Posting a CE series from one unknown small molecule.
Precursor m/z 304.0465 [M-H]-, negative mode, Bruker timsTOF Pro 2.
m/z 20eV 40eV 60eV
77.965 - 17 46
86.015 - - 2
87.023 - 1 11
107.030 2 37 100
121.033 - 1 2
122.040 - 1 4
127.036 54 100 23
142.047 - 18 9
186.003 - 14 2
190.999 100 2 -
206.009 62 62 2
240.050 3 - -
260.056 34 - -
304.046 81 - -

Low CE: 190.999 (C7H5F2O2S-) most intense. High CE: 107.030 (C7H4F-) most intense.
FORMULA	C12H13F2NO4S
SMILES	Cc1cc(F)c(S(=O)(=O)NC2CC(C(=O)O)C2)cc1F
